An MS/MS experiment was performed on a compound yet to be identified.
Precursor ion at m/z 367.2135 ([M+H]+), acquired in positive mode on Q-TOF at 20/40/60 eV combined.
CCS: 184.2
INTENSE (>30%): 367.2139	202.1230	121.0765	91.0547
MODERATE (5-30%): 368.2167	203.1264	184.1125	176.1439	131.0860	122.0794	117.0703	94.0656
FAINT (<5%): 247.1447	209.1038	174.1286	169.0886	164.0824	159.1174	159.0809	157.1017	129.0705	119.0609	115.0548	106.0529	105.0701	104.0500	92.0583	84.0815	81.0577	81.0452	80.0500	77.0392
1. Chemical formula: C21H26N4O2
2. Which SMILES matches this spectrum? CC1CCN(C(=O)C(=O)NC2CCc3cn[nH]c3C2)CC1c1ccccc1
